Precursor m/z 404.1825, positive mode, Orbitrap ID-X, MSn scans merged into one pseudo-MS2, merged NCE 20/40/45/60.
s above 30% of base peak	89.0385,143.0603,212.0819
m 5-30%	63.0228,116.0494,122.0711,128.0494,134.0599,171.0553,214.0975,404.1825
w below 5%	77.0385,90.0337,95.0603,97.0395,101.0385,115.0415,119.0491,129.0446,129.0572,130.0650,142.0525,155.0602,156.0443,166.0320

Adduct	[M+H]+
Formula	C21H21N7O2
Rdbe	15
Smiles	Cc1nnc(-c2ccc3ccn(CC(=O)N4CCN(c5ncccn5)CC4)c3c2)o1
Name	2-[6-(5-METHYL-1,3,4-OXADIAZOL-2-YL)-1H-INDOL-1-YL]-1-[4-(PYRIMIDIN-2-YL)PIPERAZIN-1-YL]ETHAN-1-ONE
